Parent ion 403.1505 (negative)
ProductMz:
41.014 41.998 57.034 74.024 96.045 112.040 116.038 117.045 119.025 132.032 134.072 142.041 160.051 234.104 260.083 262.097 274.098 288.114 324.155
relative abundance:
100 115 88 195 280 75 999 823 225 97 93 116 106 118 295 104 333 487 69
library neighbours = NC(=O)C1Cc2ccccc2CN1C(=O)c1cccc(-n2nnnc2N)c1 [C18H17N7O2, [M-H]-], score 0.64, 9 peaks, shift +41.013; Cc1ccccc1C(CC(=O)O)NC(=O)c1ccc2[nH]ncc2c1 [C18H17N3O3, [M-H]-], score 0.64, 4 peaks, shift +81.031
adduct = [M-H]-
candidate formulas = C15H24F4N2O6 (+1.8 ppm), C18H30Cl2N4S (+2.4 ppm), C13H30ClN4O6P (-3.4 ppm), C14H30Cl2N4O5 (-3.8 ppm), C21H20N6O3 (-4.7 ppm); 72 CHNOPSFCl formulas within 5 ppm
formula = C21H20N6O3
diagnostic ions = 41.998 = cyanate
smiles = c1ccc(-n2cnnn2)cc1C(=O)N1CC(CC2COCC(=O)N2)c2ccccc21
instrument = Orbitrap ID-X
collision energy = NCE 60
